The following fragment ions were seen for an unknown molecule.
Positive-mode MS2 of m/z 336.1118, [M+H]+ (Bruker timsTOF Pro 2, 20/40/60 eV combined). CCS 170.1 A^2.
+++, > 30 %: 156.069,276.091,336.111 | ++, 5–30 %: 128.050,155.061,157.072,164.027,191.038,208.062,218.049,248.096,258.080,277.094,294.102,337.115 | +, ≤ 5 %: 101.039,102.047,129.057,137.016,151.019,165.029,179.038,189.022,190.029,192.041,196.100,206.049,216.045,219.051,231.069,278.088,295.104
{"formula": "C16H18ClN3O3", "smiles": "CC(=O)OC(C)(C)C(=O)NCc1c(Cl)cccc1-n1ccnc1", "name": "1-({[2-chloro-6-(1H-imidazol-1-yl)phenyl]methyl}carbamoyl)-1-methylethyl acetate"}
